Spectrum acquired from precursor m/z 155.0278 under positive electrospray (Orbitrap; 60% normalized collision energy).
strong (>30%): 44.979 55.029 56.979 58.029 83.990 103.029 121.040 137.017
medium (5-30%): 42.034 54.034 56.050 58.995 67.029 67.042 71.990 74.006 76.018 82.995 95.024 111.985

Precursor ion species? [M+H-H2O]+
Exact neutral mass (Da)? 172.0306
Formula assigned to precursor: C6H7N2OS+
Which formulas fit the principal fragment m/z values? 137.017 C6H5N2S+, 111.985 C4H2NOS+, 83.990 C3H2NS+
Best-fit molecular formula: C6H8N2O2S
Q: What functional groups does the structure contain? carboxylic acid; aniline nitrogen; thiazole
Report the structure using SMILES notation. CCNc1scnc1C(=O)O
